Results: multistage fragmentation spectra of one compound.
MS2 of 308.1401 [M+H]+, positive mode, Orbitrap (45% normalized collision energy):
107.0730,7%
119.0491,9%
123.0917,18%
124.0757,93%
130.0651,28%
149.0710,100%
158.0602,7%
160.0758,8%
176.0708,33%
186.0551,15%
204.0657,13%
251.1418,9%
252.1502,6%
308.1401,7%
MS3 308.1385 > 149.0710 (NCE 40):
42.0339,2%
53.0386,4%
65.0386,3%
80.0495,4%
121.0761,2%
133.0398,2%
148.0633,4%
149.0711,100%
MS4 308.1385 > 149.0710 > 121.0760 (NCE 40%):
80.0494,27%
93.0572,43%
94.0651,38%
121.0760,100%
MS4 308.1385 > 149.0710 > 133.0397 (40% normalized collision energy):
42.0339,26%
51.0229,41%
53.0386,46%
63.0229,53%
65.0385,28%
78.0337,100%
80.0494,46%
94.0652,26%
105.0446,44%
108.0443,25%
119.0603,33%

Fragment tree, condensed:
C18H18N3O2+ -(C10H9NO)-> C8H9N2O+ -(CO)-> C7H9N2+
C18H18N3O2+ -(C10H9NO)-> C8H9N2O+ -(CH4)-> C7H5N2O+
Write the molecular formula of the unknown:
C18H17N3O2
Please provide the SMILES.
Cc1ccc(-c2ocnc2C(=O)Nc2cc(C)nc(C)c2)cc1
